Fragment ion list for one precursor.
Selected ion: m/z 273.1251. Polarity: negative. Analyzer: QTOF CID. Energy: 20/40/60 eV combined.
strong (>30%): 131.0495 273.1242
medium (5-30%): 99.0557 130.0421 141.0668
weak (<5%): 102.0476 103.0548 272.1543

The [M-H]- assignment implies a neutral mass of 273.1251 + 1.0073 = 274.1324 Da.
Tolerance 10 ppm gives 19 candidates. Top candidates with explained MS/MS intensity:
C15H18N2O3 +2.3 ppm, 99%
C9H19N6O2P +6.1 ppm, 99%
C13H15FN6 -6.7 ppm, 71%
C8H15FN8O2 +7.9 ppm, 99%
Parsimony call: C15H18N2O3 (+2.3 ppm, RDBE 8) beats C9H19N6O2P, which covers the fragments equally but needs more heteroatom kinds.
Fragment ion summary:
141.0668 C6H9N2O2-, loss of C9H8O
131.0495 C9H7O-, loss of C6H10N2O2
130.0421 C9H6O-, loss of C6H11N2O2
102.0476 C8H6-, loss of C7H11N2O3
99.0557 C4H7N2O-, loss of C11H10O2
Substructures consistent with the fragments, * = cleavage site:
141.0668 *NC(=O)C1CN(C(C)=O)C1
131.0495 *C1CCc2c(O)cccc21
99.0557 *NC(=O)C1CN(*)C1
Our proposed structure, CC(=O)N1CC(C(=O)NC2CCc3c(O)cccc32)C1, matches the formula C15H18N2O3.
